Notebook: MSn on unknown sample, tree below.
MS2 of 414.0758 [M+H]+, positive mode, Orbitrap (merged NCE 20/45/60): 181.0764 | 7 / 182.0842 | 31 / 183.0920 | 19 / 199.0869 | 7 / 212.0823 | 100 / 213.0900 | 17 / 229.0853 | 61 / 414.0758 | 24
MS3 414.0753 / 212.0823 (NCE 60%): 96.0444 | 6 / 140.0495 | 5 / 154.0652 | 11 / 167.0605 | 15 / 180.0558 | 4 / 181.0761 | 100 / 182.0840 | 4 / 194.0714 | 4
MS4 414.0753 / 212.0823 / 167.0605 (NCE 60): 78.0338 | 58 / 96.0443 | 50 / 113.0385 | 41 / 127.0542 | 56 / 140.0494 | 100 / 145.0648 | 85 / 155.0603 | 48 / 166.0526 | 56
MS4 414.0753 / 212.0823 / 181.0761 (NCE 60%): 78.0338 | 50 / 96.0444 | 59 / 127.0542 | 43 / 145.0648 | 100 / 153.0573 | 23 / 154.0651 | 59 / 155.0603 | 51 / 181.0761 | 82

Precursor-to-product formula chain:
C19H16N3O6S+, minus C7H6O5S gives C12H10N3O+, minus CH3NO gives C11H7N2+
C19H16N3O6S+, minus C7H6O5S gives C12H10N3O+, minus HNO gives C12H9N2+
Question: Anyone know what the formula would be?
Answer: C19H15N3O6S
Question: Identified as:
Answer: Alofanib
Question: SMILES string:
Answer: Cc1cc([N+](=O)[O-])c(NS(=O)(=O)c2cccc(C(=O)O)c2)cc1-c1cccnc1
